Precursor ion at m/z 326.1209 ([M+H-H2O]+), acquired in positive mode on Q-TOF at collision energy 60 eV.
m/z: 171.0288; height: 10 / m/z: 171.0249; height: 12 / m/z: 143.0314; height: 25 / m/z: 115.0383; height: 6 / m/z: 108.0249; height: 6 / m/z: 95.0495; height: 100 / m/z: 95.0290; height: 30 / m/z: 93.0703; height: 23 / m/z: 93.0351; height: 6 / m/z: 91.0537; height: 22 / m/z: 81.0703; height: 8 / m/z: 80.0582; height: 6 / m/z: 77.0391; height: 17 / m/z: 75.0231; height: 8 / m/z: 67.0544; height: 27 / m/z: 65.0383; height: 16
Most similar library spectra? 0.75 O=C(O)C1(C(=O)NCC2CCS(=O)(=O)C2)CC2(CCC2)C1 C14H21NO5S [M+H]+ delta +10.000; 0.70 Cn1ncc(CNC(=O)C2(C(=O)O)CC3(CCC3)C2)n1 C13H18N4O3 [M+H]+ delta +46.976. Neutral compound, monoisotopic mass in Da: 343.1231. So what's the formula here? C16H19F2NO5. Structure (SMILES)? COc1ccc(F)c(C(=O)NCC(C(=O)O)C2CCOCC2)c1F.
